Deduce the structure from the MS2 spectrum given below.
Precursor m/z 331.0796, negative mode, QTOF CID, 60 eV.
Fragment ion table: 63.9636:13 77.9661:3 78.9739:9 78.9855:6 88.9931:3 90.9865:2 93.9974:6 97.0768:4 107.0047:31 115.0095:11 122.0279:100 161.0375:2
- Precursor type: [M-H]-
- Empirical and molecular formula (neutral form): C13H20N2O4S2
- Report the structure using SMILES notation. CS(=O)(=O)N1CCC(NS(=O)(=O)Cc2ccccc2)CC1
